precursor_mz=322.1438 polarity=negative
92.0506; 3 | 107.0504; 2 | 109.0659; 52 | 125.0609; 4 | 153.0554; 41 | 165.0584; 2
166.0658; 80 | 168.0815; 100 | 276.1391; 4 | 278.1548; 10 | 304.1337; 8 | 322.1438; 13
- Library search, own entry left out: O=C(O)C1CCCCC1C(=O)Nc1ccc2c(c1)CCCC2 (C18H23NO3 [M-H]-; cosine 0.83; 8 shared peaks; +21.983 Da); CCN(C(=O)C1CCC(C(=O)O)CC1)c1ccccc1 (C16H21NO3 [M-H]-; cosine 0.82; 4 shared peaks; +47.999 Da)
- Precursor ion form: [M-H]-
- What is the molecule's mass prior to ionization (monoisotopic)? 323.1521
- Determine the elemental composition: C20H21NO3
- Structure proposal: O=C(O)C1CCCCC1C(=O)Nc1ccccc1-c1ccccc1
- State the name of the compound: 2-[([1,1'-biphenyl]-2-ylamino)carbonyl]cyclohexanecarboxylic acid
- Instrument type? Orbitrap ID-X, MSn scans merged into one pseudo-MS2
- Which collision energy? stepped or merged NCE 20/30/40/60
